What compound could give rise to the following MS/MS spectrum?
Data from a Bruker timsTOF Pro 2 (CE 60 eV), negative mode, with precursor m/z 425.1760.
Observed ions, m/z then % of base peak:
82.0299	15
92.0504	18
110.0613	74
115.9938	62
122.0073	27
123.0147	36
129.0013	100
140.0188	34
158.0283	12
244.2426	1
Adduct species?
[M+HCOO]-
What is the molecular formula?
C19H28N2O4S
What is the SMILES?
CCC(CCc1ccccc1)NC(=O)N1CC2C(OC)CS(=O)(=O)C2C1
